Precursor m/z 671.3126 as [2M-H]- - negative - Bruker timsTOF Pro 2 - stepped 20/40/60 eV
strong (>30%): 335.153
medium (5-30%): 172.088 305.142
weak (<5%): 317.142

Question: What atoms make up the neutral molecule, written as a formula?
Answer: C19H20N4O2
Question: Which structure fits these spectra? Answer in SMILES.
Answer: CCc1nc(-c2ccc(C(=O)NC(CO)c3ccccc3)cc2)n[nH]1
